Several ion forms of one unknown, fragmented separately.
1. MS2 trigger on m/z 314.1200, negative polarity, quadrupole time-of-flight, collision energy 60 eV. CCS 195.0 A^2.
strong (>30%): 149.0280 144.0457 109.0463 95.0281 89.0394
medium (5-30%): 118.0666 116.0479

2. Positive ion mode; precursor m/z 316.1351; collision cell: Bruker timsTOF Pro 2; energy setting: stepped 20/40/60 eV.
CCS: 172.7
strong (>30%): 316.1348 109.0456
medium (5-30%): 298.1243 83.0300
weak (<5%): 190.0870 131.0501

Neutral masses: 315.1273 from 314.1200 as [M-H]-; 315.1278 from 316.1351 as [M+H]+.
- What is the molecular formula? C18H18FNO3
- Key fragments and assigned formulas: from the [M-H]- precursor, 149.0280 C8H4FNO-, 144.0457 C9H6NO-, 118.0666 C8H8N-, 109.0463 C7H6F-, 89.0394 C7H5-
- Which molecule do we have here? 4-(2-{[(2-fluorophenyl)methyl](methyl)carbamoyl}ethyl)benzoic acid
- What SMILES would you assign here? c1cc(CCC(=O)N(C)Cc2ccccc2F)ccc1C(=O)O
